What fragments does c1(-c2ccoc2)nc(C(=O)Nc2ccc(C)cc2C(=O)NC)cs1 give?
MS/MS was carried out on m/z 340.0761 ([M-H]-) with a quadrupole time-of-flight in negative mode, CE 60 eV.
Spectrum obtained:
196.0639	100
229.0449	91
150.0027	45
189.0686	37
132.0451	34
81.9755	25
106.0666	19
228.0356	16
228.0417	14
177.0923	14
92.0116	12
159.0576	12
282.0677	11
102.0338	11
155.0359	11
209.0755	10
230.0441	10
158.0611	10
205.0696	10
198.0272	9
